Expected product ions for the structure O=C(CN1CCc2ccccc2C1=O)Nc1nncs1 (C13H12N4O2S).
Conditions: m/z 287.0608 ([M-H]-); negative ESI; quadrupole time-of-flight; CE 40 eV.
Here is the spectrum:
Intense: [142.0659 [C10H8N-],186.0559 [C11H8NO2-],228.0778]
Moderate: [158.0613 [C10H8NO-]]
Faint: [144.0462 [C9H6NO-]]
